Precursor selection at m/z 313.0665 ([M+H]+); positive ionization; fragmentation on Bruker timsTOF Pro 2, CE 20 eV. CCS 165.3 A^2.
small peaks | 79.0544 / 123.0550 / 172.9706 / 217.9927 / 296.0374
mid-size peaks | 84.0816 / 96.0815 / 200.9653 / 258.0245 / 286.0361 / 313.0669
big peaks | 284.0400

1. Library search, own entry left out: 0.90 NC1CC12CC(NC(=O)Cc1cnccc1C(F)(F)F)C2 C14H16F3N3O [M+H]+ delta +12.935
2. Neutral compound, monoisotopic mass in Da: 312.0586
3. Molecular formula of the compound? C12H17BrN4O
4. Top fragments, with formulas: 284.0400 C11H15BrN3O+, 258.0245 C9H13BrN3O+, 200.9653 C6H6BrN2O+, 96.0815 C6H10N+, 84.0816 C5H10N+
5. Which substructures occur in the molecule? amide, primary amine, pyrazole, aryl bromide
6. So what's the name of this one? N-{1-aminospiro[2.3]hexan-5-yl}-2-(4-bromo-1-methyl-1H-pyrazol-5-yl)acetamide
7. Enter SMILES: N(C(=O)Cc1c(Br)cnn1C)C1CC2(C1)CC2N
